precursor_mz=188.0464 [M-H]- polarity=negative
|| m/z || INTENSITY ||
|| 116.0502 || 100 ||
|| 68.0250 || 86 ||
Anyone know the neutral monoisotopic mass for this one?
189.0538
Candidate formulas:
C9H7N3O2 (-0.8 ppm), C6H11ClF3N (+2.5 ppm)
Chemical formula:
C9H7N3O2
Main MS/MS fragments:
68.0250 C2H2N3-
What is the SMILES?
n1nccn1-c1cccc(C(=O)O)c1
Instrument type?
Orbitrap ID-X
Collision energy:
NCE 30
